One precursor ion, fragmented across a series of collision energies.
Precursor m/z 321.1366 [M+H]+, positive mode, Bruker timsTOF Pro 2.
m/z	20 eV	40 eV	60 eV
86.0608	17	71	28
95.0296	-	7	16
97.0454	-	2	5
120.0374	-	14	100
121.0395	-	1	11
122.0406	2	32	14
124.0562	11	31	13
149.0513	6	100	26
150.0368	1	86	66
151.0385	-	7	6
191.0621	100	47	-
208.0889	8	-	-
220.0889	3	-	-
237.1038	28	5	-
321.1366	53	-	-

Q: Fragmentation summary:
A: 237.1038 C12H14FN2O2+, 191.0621 C10H8FN2O+, 150.0368 C8H5FNO+, 149.0513 C8H6FN2+, 124.0562 C7H7FN+, 122.0406 C7H5FN+, 95.0296 C6H4F+, 86.0608 C4H8NO+
Q: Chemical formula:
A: C15H17FN4O3
Q: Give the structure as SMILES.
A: Cc1nc(C(NC(=O)C2CNCCO2)c2ccccc2F)no1
